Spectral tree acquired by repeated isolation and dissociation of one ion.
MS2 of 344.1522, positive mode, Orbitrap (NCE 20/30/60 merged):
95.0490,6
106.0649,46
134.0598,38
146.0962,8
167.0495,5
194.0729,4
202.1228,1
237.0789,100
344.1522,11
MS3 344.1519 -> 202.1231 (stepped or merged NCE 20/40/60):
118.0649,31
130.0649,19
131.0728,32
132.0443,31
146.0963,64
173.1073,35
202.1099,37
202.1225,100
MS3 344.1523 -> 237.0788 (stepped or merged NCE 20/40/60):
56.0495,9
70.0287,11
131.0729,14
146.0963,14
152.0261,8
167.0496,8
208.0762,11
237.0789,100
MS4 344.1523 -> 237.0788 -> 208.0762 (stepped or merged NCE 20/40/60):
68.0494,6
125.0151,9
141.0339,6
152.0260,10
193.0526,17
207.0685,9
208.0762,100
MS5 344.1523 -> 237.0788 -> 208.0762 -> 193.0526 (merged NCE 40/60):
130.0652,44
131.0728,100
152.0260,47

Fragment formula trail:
C19H23ClN3O+ -(C7H9N)-> C12H14ClN2O+ -(CHO)-> C11H13ClN2+ -(CH3)-> C10H10ClN2+
{"adduct": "[M+H]+", "formula": "C19H22ClN3O", "smiles": "N1(C(=O)N(C)c2ccccc2)CCN(c2ccc(C)c(Cl)c2)CC1"}
